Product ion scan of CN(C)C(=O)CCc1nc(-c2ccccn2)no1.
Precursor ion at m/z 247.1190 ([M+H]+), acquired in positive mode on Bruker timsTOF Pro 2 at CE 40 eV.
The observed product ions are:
strong (>30%): 120.0563 72.0446 78.0341 100.0762
medium (5-30%): 121.0403 128.0713
weak (<5%): 174.0671 105.0454 72.0810
CCS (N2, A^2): 156.1
